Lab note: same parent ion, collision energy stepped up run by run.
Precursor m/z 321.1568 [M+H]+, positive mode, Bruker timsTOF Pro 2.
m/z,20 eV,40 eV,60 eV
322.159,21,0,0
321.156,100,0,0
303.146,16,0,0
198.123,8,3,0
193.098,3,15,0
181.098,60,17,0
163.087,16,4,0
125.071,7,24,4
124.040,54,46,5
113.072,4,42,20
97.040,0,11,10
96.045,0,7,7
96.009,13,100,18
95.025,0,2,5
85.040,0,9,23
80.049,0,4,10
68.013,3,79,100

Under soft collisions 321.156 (C15H21N4O4+) leads; under hard collisions 68.013 (C3H2NO+) leads.
What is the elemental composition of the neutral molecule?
C15H20N4O4
So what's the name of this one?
3-ethyl-N-[(3S,4S)-4-[(1-ethyl-1H-pyrazol-4-yl)oxy]oxolan-3-yl]-1,2-oxazole-4-carboxamide
Annotated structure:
CCc1nocc1C(=O)NC1COCC1Oc1cnn(CC)c1
